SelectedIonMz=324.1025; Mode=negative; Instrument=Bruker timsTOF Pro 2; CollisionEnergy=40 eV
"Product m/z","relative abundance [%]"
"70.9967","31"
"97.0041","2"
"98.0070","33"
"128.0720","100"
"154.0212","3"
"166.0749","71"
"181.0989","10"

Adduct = [M-H]-
Candidate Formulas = C14H19N3O4S (+0.5 ppm), C12H21FNO6P (+2.2 ppm), C13H22F2NO2PS (+6.4 ppm); 58 CHNOPSFCl formulas within 10 ppm
Formula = C14H19N3O4S
Precursor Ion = C14H18N3O4S-
Fragments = 181.0989 C9H13N2O2-, 166.0749 C8H10N2O2-, 128.0720 C6H10NO2-, 98.0070 C4H4NS-
Smiles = OC(=O)C1CCCN(C(=O)CN(C)C(=O)c2scnc2C)C1
Name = 1-{2-[N-methyl-1-(4-methyl-1,3-thiazol-5-yl)formamido]acetyl}piperidine-3-carboxylic acid
